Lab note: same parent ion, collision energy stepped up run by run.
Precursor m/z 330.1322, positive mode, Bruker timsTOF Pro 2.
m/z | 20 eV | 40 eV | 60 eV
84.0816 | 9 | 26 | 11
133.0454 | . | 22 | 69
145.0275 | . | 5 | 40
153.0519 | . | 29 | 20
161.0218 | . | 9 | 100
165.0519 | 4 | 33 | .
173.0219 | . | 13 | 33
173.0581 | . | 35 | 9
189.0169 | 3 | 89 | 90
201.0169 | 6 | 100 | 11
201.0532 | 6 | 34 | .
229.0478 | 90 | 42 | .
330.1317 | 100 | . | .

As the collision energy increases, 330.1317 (C16H19F3NO3+) gives way to 161.0218 (C7H4F3O+) as the dominant ion.
Q: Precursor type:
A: [M+H]+
Q: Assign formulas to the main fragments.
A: 229.0478 C11H8F3O2+, 201.0532 C10H8F3O+, 201.0169 C9H4F3O2+, 189.0169 C8H4F3O2+, 173.0581 C9H8F3+, 173.0219 C8H4F3O+, 161.0218 C7H4F3O+, 84.0816 C5H10N+
Q: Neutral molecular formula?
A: C16H18F3NO3
Q: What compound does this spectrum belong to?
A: 1-[2-(prop-2-en-1-yloxy)-5-(trifluoromethyl)benzoyl]piperidin-4-ol
Q: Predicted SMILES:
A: C=CCOc1ccc(C(F)(F)F)cc1C(=O)N1CCC(O)CC1
